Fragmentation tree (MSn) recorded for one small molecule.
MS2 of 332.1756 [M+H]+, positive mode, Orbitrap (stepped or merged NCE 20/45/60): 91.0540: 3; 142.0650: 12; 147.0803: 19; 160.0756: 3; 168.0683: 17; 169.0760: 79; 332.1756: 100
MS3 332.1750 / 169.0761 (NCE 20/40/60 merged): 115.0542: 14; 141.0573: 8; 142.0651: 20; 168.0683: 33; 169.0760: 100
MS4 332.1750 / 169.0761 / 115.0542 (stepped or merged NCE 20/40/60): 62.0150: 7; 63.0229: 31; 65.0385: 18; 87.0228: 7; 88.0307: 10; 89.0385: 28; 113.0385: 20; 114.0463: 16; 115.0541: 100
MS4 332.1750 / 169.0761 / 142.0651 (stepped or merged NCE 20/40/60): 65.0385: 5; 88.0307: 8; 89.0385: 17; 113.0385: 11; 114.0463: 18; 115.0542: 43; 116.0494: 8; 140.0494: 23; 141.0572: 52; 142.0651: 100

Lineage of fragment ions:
C21H22N3O+, minus C10H13NO gives C11H9N2+, minus C2H2N2 gives C9H7+
C21H22N3O+, minus C10H13NO gives C11H9N2+, minus CHN gives C10H8N+
Write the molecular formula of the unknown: C21H21N3O. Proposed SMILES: CCCc1ccc(C(=O)NCc2cccnc2-c2ccncc2)cc1. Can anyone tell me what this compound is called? N-([2,4'-bipyridin]-3-ylmethyl)-4-propylbenzamide.
